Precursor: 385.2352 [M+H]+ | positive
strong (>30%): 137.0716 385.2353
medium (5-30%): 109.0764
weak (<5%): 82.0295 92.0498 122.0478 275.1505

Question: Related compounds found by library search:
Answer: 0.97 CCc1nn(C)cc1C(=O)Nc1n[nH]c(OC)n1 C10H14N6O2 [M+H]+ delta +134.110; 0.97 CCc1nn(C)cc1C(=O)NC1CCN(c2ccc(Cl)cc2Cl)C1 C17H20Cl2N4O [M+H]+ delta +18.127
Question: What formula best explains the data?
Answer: C20H28N6O2
Question: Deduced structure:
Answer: CCc1nn(C)cc1C(=O)N1CC(CNC(=O)C2CC2)C(c2cncn2C)C1
Question: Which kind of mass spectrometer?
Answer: Bruker timsTOF Pro 2
Question: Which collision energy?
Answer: 20/40/60 eV combined
Question: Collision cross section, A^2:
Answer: 200.1
